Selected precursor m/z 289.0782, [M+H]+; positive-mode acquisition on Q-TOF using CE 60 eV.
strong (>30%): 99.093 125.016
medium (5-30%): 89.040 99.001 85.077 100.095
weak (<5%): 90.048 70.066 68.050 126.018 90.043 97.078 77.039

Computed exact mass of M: 288.0699
Which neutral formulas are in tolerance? C7H14F2N4O4S (+1.9 ppm), C12H17ClN2O2S (+3.5 ppm), C8H13N6O4P (-9.3 ppm); 53 CHNOPSFCl formulas within 10 ppm
Provide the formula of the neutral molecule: C12H17ClN2O2S
For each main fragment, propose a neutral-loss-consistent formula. 99.093 C5H11N2+; 89.040 C7H5+; 85.077 C4H9N2+
Compound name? 1-(2-chloro-3-methylbenzenesulfonyl)-1,4-diazepane
Give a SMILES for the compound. Cc1cccc(S(=O)(=O)N2CCCNCC2)c1Cl
